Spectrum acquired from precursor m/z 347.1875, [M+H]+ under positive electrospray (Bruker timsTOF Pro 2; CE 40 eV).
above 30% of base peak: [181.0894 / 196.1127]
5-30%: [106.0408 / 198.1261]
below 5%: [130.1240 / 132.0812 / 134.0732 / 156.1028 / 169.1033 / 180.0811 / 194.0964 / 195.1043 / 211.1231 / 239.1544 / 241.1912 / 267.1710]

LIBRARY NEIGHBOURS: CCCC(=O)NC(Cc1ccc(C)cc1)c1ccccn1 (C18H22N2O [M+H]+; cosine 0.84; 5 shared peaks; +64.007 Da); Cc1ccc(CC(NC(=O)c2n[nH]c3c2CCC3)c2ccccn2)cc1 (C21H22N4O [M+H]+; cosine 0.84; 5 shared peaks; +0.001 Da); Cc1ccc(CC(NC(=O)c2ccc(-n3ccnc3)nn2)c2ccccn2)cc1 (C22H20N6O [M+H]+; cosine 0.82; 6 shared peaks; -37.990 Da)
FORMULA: C21H22N4O
SMILES: CCN(C(=O)c1cnccn1)C(c1cccnc1)c1cc(C)cc(C)c1
NAME: N-[(3,5-dimethylphenyl)(pyridin-3-yl)methyl]-N-ethylpyrazine-2-carboxamide
